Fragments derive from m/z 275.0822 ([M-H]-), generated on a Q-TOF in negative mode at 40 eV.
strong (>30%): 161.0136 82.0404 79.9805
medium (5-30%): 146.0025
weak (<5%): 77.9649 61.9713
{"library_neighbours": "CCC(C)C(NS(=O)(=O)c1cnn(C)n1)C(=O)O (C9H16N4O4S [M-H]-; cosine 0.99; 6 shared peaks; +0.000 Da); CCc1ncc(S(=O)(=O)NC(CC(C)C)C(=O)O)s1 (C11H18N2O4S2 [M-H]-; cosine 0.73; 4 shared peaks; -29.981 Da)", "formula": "C9H16N4O4S", "fragments": "161.0136 C3H5N4O2S-, 82.0404 C3H4N3-, 79.9805 H2NO2S-", "smiles": "CC(C)CC(NS(=O)(=O)c1cnn(C)n1)C(=O)O"}
